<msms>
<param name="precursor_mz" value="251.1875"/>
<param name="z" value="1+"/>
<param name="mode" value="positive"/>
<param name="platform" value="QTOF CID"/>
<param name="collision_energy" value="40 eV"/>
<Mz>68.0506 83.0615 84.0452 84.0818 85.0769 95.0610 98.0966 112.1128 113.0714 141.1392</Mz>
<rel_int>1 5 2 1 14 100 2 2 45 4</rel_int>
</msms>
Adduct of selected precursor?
[M+H]+
What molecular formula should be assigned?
C13H22N4O
How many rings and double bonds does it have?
5
functional_groups:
lactam, tertiary amine, piperazine, pyrazole
Structure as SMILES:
CC(C)CC1C(=O)NCCN1Cc1ccnn1C
